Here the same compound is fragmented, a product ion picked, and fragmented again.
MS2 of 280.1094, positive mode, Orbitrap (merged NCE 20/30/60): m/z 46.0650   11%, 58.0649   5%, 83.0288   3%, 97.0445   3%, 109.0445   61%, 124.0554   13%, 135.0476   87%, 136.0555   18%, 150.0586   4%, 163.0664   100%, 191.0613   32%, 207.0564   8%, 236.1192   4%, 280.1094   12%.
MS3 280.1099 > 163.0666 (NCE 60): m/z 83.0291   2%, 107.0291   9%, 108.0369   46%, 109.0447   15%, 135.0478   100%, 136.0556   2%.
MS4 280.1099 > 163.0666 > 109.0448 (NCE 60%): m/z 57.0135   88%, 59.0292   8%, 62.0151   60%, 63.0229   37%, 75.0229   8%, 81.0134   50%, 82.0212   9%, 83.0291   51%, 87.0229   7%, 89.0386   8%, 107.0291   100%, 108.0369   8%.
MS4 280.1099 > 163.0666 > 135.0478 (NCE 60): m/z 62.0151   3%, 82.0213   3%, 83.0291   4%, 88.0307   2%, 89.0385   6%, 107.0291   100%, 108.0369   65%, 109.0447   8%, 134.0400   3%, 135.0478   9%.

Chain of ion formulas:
C13H15FN3O3+ -(C4H7NO3)-> C9H8FN2+ -(C2H2N2)-> C7H6F+
C13H15FN3O3+ -(C4H7NO3)-> C9H8FN2+ -(CH2N)-> C8H6FN+
{"adduct": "[M+H]+", "formula": "C13H14FN3O3", "smiles": "CN(C)C(=O)Cn1c(Cc2ccc(F)cc2)noc1=O"}
